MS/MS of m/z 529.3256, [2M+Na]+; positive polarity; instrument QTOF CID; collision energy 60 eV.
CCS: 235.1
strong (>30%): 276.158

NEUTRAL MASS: 253.1678
FORMULA: C14H23NO3
FRAGMENTS: 276.158 C14H23NNaO3+
